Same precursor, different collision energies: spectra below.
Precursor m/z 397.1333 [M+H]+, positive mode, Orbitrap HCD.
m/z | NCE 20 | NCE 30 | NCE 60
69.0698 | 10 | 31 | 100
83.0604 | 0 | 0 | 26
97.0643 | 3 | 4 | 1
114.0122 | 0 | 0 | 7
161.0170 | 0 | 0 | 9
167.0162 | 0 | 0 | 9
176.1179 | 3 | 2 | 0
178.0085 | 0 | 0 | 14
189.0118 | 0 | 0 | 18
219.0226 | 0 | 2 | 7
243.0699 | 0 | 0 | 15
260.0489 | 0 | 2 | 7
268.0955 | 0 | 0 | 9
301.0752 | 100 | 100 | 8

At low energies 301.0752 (C14H13N4O2S+) dominates the spectrum; 69.0698 (C5H9+) does so at high energies.
FRAGMENTS	301.0752 C14H13N4O2S+; 243.0699 C12H11N4S+; 83.0604 C4H7N2+; 69.0698 C5H9+
FORMULA	C20H20N4O3S
SMILES	Cc1cc(NC(=O)C2CCCC2)n(-c2nc(-c3ccc4c(c3)OCO4)cs2)n1
